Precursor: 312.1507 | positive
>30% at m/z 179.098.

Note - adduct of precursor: [M+H]+. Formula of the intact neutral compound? C18H18FN3O. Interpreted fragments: 179.098 C10H12FN2+. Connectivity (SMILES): Cc1cccc(NC(=O)N(C2=NCCC2)c2cccc(F)c2)c1. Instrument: Orbitrap ID-X. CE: NCE 30.
